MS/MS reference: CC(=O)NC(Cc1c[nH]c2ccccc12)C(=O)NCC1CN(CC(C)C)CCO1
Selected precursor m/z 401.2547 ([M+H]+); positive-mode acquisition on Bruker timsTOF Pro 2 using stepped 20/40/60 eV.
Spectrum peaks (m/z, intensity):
117.057 2
130.066 10
130.123 3
132.081 17
142.066 6
154.123 5
156.139 15
159.092 57
160.091 6
170.061 5
173.166 43
187.087 4
201.103 21
229.098 3
359.245 2
401.256 100
Ion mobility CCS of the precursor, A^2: 199.7
